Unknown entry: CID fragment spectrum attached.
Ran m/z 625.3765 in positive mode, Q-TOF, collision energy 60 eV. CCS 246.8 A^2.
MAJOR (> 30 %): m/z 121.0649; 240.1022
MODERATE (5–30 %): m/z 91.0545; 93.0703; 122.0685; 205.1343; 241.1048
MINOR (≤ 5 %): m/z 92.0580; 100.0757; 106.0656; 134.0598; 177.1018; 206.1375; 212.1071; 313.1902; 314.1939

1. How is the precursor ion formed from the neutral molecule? [2M+H]+
2. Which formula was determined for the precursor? C38H49N4O4+
3. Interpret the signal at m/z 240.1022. C15H14NO2+
4. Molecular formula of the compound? C19H24N2O2
5. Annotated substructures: amide; methoxy; aniline nitrogen; benzene ring
6. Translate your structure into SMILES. CCN(CC)C(=O)c1cccc(NCc2ccccc2OC)c1
